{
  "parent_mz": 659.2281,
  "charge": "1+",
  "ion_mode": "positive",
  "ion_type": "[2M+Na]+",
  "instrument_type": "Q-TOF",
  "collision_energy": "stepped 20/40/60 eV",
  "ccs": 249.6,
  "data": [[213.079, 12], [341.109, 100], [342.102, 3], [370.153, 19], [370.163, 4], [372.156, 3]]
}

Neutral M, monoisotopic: 318.1191
Identify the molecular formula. C14H17F3N2O3
